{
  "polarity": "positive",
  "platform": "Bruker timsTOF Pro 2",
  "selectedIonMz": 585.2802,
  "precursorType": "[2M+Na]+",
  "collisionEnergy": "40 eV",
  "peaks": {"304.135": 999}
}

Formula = C15H23NO2S
Fragments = 304.135 C15H23NNaO2S+
Rdbe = 5
